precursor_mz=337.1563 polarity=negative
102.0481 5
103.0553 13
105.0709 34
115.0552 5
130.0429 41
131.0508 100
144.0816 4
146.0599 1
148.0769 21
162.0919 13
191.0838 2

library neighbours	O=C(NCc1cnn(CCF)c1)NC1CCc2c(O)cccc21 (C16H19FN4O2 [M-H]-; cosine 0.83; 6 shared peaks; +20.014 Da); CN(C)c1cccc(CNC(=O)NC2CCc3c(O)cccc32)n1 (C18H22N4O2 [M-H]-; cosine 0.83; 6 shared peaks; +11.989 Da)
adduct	[M-H]-
formula	C20H22N2O3
fragments	162.0919 C10H12NO-, 148.0769 C9H10NO-, 131.0508 C9H7O-, 130.0429 C9H6O-, 115.0552 C9H7-, 105.0709 C8H9-, 103.0553 C8H7-, 102.0481 C8H6-
rdbe	11
groups	phenol; alcohol; urea; benzene ring
smiles	C1CC(NC(=O)NCC2(O)Cc3ccccc3C2)c2cccc(O)c21
instrument	Bruker timsTOF Pro 2
collision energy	60 eV
ccs	179.3
